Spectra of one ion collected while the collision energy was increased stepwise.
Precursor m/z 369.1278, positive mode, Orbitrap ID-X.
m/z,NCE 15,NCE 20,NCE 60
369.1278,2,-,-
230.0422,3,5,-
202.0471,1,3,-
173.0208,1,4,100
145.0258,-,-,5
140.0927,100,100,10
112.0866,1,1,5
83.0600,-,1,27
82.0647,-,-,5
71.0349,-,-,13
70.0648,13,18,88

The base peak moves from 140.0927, C5H10N5+, at the lowest energy to 173.0208, C8H4F3O+, at the highest.
What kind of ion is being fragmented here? [M+H]+
Base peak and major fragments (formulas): 173.0208 C8H4F3O+, 140.0927 C5H10N5+, 83.0600 C4H7N2+, 71.0349 CH3N4+, 70.0648 C4H8N+
Proposed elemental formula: C15H15F3N6O2
Give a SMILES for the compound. O=C(NCC(=O)N1CCCC1c1nn[nH]n1)c1ccc(C(F)(F)F)cc1
